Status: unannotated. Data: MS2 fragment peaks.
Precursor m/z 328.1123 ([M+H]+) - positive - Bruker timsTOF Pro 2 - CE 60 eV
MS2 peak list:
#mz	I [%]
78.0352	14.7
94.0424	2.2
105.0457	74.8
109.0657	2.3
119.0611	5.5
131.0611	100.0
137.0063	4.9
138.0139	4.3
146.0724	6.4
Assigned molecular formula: C17H17N3O2S
Annotated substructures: amide, methoxy, thioether, benzene ring, pyridine, imidazole
Structure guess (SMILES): COc1cccc(SCC(=O)NCc2cn3ccccc3n2)c1
